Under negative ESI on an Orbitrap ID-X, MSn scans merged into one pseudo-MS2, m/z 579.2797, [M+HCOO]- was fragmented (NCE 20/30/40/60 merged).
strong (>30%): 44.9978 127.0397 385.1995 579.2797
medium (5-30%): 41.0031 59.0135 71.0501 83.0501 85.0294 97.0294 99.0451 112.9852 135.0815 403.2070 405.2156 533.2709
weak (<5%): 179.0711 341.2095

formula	C29H42O9
fragments	127.0397 C6H7O3-; 71.0501 C4H7O-; 44.9978 CHO2-
class	Lipids and lipid-like molecules / Steroids and steroid derivatives
np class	Terpenoids > Steroids
smiles	CC1OC(OC2CCC3(C=O)C4CCC5(C)C(C6=CC(=O)OC6)CCC5(O)C4CCC3(O)C2)CC(O)C1O
